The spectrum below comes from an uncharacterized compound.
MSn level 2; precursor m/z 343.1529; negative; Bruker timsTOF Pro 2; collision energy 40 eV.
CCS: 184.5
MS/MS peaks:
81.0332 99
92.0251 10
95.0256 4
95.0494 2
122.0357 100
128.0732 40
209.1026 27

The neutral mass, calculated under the [M-H]- assumption, is 343.1529 + 1.0073 = 344.1602 Da.
Of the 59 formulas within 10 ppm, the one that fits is C16H20N6O3 (+1.4 ppm, RDBE 10).
What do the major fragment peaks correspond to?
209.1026 C9H13N4O2-, loss of C7H6N2O
128.0732 C6H10NO2-, loss of C10H9N5O
122.0357 C5H4N3O-, loss of C11H15N3O2
95.0256 C4H3N2O-, loss of C12H16N4O2
92.0251 C4H2N3-, loss of C12H17N3O3
81.0332 C5H5O-, loss of C11H14N6O2
The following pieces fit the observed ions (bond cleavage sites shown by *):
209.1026 *Nc1cnn(CC(=O)N2CCOCC2)c1
128.0732 *CC(=O)N1CCOCC1
92.0251 *Cn1cc(N*)cn1
Record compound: 3-{1-[2-(morpholin-4-yl)-2-oxoethyl]-1H-pyrazol-4-yl}-1-[(pyridin-3-yl)methyl]urea [C16H20N6O3] O=C(NCc1cccnc1)Nc1cnn(CC(=O)N2CCOCC2)c1
